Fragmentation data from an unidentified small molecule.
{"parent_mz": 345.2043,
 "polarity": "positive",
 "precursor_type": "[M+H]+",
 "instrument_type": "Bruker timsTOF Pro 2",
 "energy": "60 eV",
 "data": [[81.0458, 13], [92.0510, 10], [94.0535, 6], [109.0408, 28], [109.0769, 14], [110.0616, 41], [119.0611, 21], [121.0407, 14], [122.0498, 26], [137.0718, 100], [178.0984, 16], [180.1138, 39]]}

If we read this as [M+H]+, the neutral should be 345.2043 - 1.0073 = 344.1970 Da.
The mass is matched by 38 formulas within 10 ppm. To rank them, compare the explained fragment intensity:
C14H25FN6O3 -0.6 ppm, 100%
C15H29N4O3P -2.0 ppm, 100%
C17H24N6O2 +2.8 ppm, 100%
C14H28N6O2S -7.0 ppm, 100%
C16H28N2O6 +6.6 ppm, 89%
Coverage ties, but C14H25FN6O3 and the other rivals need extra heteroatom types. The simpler C17H24N6O2 is right (+2.8 ppm; RDBE 9).
Top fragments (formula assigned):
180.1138 C9H14N3O+, loss of C8H11N3O
178.0984 C9H12N3O+, loss of C8H13N3O
137.0718 C7H9N2O+, loss of C10H16N4O
122.0498 C6H6N2O+, loss of C11H19N4O
121.0407 C6H5N2O+, loss of C11H20N4O
119.0611 C7H7N2+, loss of C10H18N4O2
109.0769 C6H9N2+, loss of C11H16N4O2
109.0408 C5H5N2O+, loss of C12H20N4O
81.0458 C4H5N2+, loss of C13H20N4O2
Parts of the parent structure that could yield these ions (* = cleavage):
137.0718 *C(=O)c1cn[nH]c1C(C)C
109.0769 *c1cn[nH]c1C(C)C
The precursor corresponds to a C17H24N6O2 species with structure CC(C)c1[nH]ncc1C(=O)N1CCC(c2cc(O)nc(N(C)C)n2)C1.
